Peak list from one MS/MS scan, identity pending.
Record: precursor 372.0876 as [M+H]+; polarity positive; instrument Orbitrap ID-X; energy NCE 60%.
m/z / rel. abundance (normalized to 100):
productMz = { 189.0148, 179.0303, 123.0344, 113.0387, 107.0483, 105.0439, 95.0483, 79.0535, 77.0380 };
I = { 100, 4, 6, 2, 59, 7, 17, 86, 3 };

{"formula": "C17H16F3NO3S", "smiles": "c1cc(OC(F)(F)F)cc(C(=O)N2CCSC(c3ccco3)CC2)c1"}
